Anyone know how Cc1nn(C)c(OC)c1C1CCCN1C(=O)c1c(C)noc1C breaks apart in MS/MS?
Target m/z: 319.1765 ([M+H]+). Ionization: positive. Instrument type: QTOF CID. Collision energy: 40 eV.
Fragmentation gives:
m_z = [70.065,82.029,124.040,127.087,149.072,164.094,165.102,179.118]
ab = [28,551,1000,57,48,31,35,44]
assignment = ["C4H8N+","C4H4NO+","C6H6NO2+","C6H11N2O+","C8H9N2O+","C9H12N2O+","C9H13N2O+","C10H15N2O+"]
